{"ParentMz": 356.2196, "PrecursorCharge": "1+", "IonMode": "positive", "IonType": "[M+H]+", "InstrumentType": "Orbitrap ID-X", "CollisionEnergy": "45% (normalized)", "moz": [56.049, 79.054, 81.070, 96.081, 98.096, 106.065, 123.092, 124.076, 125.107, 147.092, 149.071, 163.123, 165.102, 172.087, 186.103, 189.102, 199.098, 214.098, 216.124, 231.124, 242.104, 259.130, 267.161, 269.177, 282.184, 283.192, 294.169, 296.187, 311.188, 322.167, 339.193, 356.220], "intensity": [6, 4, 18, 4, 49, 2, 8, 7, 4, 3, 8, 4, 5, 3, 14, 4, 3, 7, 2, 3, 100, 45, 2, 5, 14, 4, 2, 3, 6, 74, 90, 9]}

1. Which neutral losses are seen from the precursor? H3N (ammonia) to 339.193
2. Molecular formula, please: C18H25N7O
3. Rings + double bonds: 10
4. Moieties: amide, primary amine, aniline nitrogen, pyridine
5. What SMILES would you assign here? Cc1ccc(Nc2cc(NC3CCCCC3N)nnc2C(N)=O)nc1C
